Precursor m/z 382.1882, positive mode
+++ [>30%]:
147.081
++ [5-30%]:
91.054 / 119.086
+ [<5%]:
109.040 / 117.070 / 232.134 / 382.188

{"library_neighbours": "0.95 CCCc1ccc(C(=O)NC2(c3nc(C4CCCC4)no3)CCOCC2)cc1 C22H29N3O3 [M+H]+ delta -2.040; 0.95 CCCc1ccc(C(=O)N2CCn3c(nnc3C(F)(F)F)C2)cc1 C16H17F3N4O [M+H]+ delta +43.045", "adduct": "[M+H]+", "candidate_formulas": "C20H23N5O3 (+2.2 ppm), C12H24F5N5O3 (+2.6 ppm), C10H21F6N9 (-3.9 ppm), C10H24ClF4N9 (+7.8 ppm); 60 CHNOPSFCl formulas within 10 ppm", "formula": "C20H23N5O3", "precursor_ion": "C20H24N5O3+", "fragments": "147.081 C10H11O+, 119.086 C9H11+, 91.054 C7H7+", "smiles": "c1(CCC)ccc(C(=O)N2CCOCC2c2noc(-c3cnn(C)c3)n2)cc1", "name": "3-[5-(1-methyl-1H-pyrazol-4-yl)-1,2,4-oxadiazol-3-yl]-4-(4-propylbenzoyl)morpholine", "instrument": "Bruker timsTOF Pro 2", "collision_energy": "20/40/60 eV combined", "ccs": "198.6"}
